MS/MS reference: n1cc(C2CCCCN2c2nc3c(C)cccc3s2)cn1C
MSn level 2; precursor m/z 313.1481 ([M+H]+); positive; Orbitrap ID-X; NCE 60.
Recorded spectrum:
-----
m/z:95.0603, height:100
m/z:203.0638, height:67
m/z:177.0482, height:54
m/z:121.0760, height:36
m/z:149.1074, height:33
m/z:165.0482, height:26
m/z:94.0650, height:22
m/z:150.0372, height:22
m/z:231.0951, height:21
m/z:80.0493, height:15
m/z:108.0807, height:12
m/z:133.0761, height:12
m/z:67.0541, height:12
m/z:93.0572, height:11
m/z:164.0403, height:11
m/z:138.0372, height:10
m/z:83.0603, height:6
m/z:134.0839, height:6
m/z:163.0452, height:6
m/z:176.0530, height:6
-----
